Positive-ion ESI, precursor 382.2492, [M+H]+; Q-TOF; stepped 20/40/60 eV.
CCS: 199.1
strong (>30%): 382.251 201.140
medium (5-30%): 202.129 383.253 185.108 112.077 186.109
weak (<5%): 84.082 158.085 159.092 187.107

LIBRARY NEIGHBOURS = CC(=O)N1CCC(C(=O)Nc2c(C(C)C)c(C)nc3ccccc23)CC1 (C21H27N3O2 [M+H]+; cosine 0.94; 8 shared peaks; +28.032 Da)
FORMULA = C23H31N3O2
SMILES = N(C(=O)C1CCN(C(=O)C(C)C)CC1)c1c(C(C)C)c(C)nc2ccccc12
